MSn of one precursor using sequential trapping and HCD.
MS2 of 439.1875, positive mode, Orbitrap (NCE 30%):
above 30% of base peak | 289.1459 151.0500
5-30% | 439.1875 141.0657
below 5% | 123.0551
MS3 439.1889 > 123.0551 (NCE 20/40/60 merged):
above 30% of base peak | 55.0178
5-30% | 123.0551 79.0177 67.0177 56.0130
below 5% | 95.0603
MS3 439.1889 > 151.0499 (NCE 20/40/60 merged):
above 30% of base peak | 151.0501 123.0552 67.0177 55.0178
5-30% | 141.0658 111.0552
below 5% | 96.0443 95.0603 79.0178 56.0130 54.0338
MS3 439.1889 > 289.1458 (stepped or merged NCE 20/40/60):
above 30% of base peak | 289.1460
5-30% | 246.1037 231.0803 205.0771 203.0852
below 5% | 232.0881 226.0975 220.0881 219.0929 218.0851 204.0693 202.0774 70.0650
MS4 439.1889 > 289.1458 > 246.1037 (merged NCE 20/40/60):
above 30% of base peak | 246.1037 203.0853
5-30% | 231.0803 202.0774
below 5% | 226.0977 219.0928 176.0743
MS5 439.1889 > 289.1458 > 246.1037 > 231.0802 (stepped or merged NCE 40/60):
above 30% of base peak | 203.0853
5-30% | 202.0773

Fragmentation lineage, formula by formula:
C22H24FN6O3+ -(C16H17FN4O2)-> C6H7N2O+
C22H24FN6O3+ -(C15H17FN4O)-> C7H7N2O2+
C22H24FN6O3+ -(C7H6N2O2)-> C15H18FN4O+ -(C2H5N)-> C13H13FN3O+ -(CH3)-> C12H10FN3O+
{"adduct": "[M+H]+", "formula": "C22H23FN6O3", "smiles": "COc1ccc(-c2ncnc(N3CCN(C(=O)Cn4cnc(C)cc4=O)CC3)c2F)cc1"}
